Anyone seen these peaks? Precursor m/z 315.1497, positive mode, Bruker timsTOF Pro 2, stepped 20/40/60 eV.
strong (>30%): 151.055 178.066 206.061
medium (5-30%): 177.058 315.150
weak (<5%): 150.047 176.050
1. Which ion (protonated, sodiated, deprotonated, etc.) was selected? [M+H-H2O]+
2. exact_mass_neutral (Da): 332.1525
3. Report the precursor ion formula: C21H19N2O+
4. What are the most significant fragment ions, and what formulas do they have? 206.061 C14H8NO+, 178.066 C13H8N+, 177.058 C13H7N+, 151.055 C12H7+
5. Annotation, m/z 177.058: C13H7N+
6. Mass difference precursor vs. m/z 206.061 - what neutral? C7H11N
7. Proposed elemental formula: C21H20N2O2
8. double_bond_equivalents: 13
9. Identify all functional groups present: amide, alcohol, nitrile, benzene ring, pyrrolidine
10. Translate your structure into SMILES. O=C(c1ccccc1-c1ccccc1C#N)N1CCC(O)(C2CC2)C1
